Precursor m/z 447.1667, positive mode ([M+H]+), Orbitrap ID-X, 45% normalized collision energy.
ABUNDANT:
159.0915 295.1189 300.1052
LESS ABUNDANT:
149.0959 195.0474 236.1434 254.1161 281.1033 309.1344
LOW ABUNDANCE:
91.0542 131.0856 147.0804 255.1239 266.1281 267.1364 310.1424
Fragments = 309.1344 C17H17N4O2+, 295.1189 C16H15N4O2+, 281.1033 C15H13N4O2+, 255.1239 C14H15N4O+
Formula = C24H22N4O5
Rdbe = 16
Smiles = O1COc2ccc(OC(C)C(=O)Nc3cc(-c4cn5nc(OC)ccc5n4)ccc3C)cc21
